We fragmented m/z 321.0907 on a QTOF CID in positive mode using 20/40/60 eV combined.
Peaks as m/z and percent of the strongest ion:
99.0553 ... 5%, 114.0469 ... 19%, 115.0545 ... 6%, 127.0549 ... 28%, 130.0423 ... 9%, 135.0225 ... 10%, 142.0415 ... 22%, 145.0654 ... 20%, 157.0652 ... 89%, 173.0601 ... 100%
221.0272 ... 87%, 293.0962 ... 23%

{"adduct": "[M+H]+", "neutral_losses": "CO (carbon monoxide) to 293.0962", "formula": "C15H16N2O4S", "rdbe": "9", "groups": "lactam, methoxy, sulfonamide, benzene ring, piperazine", "smiles": "COc1ccc(S(=O)(=O)N2CCNC(=O)C2)c2ccccc12"}
